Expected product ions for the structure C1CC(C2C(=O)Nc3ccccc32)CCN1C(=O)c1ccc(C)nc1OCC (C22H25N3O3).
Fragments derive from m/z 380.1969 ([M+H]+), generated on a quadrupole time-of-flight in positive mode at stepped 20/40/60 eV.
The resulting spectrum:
80.0502 | 7 "C5H6N+"; 108.0448 | 13 "C6H6NO+"; 136.0399 | 100 "C7H6NO2+"; 164.0713 | 64 "C9H10NO2+"; 199.1237 | 7 "C13H15N2+"; 217.1343 | 32 "C13H17N2O+"; 352.1666 | 16 "C20H22N3O3+"; 380.1977 | 34 "C22H26N3O3+"
CCS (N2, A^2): 194.5
